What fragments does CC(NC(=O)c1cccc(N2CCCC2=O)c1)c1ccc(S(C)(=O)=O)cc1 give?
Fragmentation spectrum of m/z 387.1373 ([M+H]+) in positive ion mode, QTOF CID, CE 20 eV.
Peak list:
dominant (30-100%) at m/z 188.071 [C11H10NO2+], 205.098 [C11H13N2O2+], 387.138 [C20H23N2O4S+].
intermediate (5-30%) at m/z 183.048 [C9H11O2S+].
CCS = 183.8
